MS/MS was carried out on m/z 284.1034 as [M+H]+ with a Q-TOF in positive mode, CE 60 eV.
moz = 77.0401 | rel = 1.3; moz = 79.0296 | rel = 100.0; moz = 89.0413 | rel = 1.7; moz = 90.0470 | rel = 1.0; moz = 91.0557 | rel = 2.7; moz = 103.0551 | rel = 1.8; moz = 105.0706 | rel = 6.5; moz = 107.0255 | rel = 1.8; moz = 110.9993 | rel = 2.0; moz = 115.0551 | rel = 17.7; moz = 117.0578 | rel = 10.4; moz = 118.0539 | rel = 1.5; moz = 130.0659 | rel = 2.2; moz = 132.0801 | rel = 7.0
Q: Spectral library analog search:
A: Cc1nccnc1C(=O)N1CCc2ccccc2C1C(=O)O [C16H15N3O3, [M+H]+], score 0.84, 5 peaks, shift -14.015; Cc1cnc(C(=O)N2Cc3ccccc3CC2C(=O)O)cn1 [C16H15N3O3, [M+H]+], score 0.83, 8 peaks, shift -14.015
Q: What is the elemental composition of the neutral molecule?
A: C15H13N3O3
Q: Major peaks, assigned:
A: 132.0801 C9H10N+; 117.0578 C8H7N+; 115.0551 C9H7+; 105.0706 C8H9+; 79.0296 C4H3N2+
Q: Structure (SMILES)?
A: O=C(O)C1c2ccccc2CCN1C(=O)c1cnccn1
Q: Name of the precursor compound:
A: 2-(pyrazine-2-carbonyl)-1,2,3,4-tetrahydroisoquinoline-1-carboxylic acid
